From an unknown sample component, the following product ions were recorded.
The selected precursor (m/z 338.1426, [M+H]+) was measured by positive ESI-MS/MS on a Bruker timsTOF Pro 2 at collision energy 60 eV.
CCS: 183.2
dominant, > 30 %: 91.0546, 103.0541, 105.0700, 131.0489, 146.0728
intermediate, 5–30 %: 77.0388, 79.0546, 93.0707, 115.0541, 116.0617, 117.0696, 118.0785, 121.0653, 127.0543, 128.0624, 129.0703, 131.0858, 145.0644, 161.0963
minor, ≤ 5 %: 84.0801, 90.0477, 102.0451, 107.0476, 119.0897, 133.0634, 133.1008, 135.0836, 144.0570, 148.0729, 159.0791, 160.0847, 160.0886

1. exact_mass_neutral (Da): 337.1348
2. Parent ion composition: C17H24NO4S+
3. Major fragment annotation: 146.0728 C10H10O+, 131.0489 C9H7O+, 105.0700 C8H9+, 103.0541 C8H7+, 91.0546 C7H7+
4. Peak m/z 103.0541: C8H7+
5. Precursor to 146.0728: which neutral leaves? C7H14NO3S
6. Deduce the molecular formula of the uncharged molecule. C17H23NO4S
7. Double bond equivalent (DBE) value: 7
8. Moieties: amide, sulfone, methoxy, benzene ring
9. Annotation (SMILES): COc1cc(C2(C(=O)NCC3CCS(=O)(=O)C3)CC2)ccc1C
